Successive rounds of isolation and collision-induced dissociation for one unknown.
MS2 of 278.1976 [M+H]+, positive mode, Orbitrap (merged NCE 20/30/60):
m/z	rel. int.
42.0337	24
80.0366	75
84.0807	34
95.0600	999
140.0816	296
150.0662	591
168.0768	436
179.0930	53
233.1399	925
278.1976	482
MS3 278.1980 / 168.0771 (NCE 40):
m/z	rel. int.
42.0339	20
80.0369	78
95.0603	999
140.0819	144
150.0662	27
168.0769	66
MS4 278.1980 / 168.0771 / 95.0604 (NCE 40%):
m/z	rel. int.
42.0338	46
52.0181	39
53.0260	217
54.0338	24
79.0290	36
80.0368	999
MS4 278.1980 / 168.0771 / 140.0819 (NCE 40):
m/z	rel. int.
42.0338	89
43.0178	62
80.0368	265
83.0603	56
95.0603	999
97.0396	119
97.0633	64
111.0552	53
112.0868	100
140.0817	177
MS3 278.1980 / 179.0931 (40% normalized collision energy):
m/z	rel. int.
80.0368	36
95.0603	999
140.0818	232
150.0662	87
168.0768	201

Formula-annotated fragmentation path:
C14H24N5O+, minus C6H13N gives C8H11N4O+
Molecular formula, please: C14H23N5O. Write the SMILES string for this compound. CN(C)c1cnc(C(=O)N2CCCC(N(C)C)C2)cn1.
